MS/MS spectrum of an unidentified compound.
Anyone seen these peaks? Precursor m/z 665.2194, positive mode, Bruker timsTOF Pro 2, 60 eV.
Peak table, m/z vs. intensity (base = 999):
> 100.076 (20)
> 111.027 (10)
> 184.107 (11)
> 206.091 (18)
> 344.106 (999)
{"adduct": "[2M+Na]+", "formula": "C15H19N3O3S", "smiles": "COC1CC(c2nc(C)no2)N(C(=O)C(C)c2ccsc2)C1"}
